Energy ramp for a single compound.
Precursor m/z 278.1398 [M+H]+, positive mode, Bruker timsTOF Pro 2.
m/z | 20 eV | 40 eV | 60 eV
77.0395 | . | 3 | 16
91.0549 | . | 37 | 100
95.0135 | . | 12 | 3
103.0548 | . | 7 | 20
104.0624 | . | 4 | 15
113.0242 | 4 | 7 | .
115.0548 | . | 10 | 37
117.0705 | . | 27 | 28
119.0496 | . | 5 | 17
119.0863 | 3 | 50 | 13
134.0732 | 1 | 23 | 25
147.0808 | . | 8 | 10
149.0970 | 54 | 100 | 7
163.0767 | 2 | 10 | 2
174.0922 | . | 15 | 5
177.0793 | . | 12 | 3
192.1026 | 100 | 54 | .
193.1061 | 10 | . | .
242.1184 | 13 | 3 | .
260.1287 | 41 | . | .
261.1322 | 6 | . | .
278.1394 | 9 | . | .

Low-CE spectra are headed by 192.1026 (C11H14NO2+); high-CE spectra are headed by 91.0549 (C7H7+).
For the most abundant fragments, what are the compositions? 260.1287 C15H18NO3+, 242.1184 C15H16NO2+, 192.1026 C11H14NO2+, 177.0793 C10H11NO2+, 174.0922 C11H12NO+, 149.0970 C10H13O+, 134.0732 C9H10O+, 119.0863 C9H11+. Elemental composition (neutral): C15H19NO4. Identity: 1-{[2-(3-methoxy-4-methylphenyl)ethyl]carbamoyl}cyclopropane-1-carboxylic acid. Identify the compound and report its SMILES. COc1cc(CCNC(=O)C2(C(=O)O)CC2)ccc1C.
